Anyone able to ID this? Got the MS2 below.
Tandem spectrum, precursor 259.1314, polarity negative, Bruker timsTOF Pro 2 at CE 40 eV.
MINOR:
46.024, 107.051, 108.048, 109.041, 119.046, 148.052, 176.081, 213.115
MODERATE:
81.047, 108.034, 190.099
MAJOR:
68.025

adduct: [M-H]-
precursor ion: C12H15N6O-
formula: C12H16N6O
groups: amide, pyrrolidine, pyrazole
smiles: c1cn(CC2CCCN2C(=O)c2cn[nH]c2C)nn1
